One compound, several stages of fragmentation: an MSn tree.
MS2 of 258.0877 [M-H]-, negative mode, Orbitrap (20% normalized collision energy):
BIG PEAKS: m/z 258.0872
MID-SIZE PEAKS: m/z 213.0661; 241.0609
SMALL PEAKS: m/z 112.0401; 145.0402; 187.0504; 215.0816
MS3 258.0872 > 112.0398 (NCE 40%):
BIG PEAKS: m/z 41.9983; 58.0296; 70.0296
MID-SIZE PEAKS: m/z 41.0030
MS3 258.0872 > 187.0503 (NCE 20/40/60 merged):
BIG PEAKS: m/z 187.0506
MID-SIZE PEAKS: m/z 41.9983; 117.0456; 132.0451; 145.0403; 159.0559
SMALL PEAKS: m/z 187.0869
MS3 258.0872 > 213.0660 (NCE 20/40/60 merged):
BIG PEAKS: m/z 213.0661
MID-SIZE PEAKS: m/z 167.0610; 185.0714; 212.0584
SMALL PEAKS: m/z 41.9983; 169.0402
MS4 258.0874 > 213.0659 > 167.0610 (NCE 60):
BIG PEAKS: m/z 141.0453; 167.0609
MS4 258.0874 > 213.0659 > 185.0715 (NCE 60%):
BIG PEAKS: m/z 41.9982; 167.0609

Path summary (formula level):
C13H12N3O3- -(C8H6N2O)-> C5H6NO2-
C13H12N3O3- -(C3H5NO)-> C10H7N2O2-
C13H12N3O3- -(CH3NO)-> C12H9N2O2- -(CH2O2)-> C11H7N2-
C13H12N3O3- -(CH3NO)-> C12H9N2O2- -(CO)-> C11H9N2O-
FORMULA: C13H13N3O3
CLASS: Organoheterocyclic compounds > Isoindoles and derivatives > Isoindolines
NAME: Lenalidomide
SMILES: Nc1cccc2c1CN(C1CCC(=O)NC1=O)C2=O
